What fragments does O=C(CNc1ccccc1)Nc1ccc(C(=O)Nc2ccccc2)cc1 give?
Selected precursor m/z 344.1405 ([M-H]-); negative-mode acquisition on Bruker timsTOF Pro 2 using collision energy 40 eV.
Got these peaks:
25.011 3
92.051 100 C6H6N-
158.095 3
174.055 4
196.077 33 C13H10NO-
211.087 14 C13H11N2O-
243.139 4
CCS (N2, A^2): 204.2
